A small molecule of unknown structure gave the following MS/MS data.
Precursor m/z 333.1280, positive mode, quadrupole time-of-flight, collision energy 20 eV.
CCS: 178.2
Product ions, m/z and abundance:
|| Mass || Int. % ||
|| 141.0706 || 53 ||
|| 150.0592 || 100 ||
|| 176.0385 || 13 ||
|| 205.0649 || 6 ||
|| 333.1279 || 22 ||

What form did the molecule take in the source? [M+H]+. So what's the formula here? C17H20N2O3S. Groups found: sulfone; urea; benzene ring; pyrrolidine. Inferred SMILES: CS(=O)(=O)C1CCN(C(=O)NCc2ccc3ccccc3c2)C1.
